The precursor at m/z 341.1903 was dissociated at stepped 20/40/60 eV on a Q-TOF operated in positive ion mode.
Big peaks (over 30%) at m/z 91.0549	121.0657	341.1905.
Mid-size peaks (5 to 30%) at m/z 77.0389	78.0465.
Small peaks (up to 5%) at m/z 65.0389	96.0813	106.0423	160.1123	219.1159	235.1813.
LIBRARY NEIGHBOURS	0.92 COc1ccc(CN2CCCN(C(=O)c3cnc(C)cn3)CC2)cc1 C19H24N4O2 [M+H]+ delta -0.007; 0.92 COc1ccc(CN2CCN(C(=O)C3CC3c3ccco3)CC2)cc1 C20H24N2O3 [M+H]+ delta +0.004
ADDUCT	[M+H]+
CANDIDATE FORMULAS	C14H29FN2O4S (-0.5 ppm), C17H28N2O3S (+2.8 ppm), C10H22F6N6 (+5.9 ppm), C10H25FN8O2S (+7.4 ppm); 40 CHNOPSFCl formulas within 10 ppm
FORMULA	C17H28N2O3S
DIAGNOSTIC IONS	91.0549 = benzyl/tropylium, 77.0389 = phenyl
GROUPS	methoxy; tertiary amine; sulfonamide; benzene ring; piperidine
NAME	N-({1-[(3-methoxyphenyl)methyl]piperidin-3-yl}methyl)propane-2-sulfonamide
SMILES	COc1cccc(CN2CCCC(CNS(=O)(=O)C(C)C)C2)c1
